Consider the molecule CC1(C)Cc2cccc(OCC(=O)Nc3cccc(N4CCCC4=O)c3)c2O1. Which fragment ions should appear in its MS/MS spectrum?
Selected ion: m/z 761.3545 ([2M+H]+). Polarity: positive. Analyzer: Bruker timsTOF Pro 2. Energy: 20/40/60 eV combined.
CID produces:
small: 217.0979 [C12H13N2O2+] 236.1071 [C16H14NO+] 363.1707 [C22H23N2O3+] | medium: 345.1219 | large: 177.1024 [C10H13N2O+] 189.1044 [C11H13N2O+] 381.1807
Ion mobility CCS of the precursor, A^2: 271.0
